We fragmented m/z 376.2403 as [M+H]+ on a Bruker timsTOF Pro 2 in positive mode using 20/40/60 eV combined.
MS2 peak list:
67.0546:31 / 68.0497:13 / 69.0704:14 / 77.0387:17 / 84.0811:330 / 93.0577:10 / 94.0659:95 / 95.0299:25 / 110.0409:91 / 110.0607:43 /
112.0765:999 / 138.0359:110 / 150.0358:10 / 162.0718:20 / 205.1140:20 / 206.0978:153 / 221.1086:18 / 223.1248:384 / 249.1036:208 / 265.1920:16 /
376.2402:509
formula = C21H30FN3O2
smiles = CC1CCC(CNC(=O)N2CCC(C(=O)Nc3cccc(F)c3)CC2)CC1
name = N4-(3-fluorophenyl)-N1-[(4-methylcyclohexyl)methyl]piperidine-1,4-dicarboxamide
